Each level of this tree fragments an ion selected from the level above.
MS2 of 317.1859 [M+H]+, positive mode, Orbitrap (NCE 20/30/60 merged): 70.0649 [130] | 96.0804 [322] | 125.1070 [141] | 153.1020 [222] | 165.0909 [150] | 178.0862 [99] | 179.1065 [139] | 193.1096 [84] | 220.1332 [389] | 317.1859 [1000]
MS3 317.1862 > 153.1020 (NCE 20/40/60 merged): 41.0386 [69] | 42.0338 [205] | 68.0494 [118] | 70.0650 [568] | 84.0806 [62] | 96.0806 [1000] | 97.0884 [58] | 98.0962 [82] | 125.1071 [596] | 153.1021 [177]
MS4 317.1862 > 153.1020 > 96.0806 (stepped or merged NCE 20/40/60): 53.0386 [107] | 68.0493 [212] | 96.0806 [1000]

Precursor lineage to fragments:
C18H25N2O3+ -(C10H12O2)-> C8H13N2O+ -(C2H3NO)-> C6H10N+
{"formula": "C18H24N2O3", "smiles": "COc1cc2c(cc1OC)CN(C1CCN(C3CC3)C1=O)CC2"}
